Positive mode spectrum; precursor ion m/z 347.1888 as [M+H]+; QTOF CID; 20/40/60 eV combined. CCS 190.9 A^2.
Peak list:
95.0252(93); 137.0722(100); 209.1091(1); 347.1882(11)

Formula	C18H23FN4O2
Smiles	COc1cc(N2CCN(C(=O)c3cnn(C(C)C)c3)CC2)ccc1F
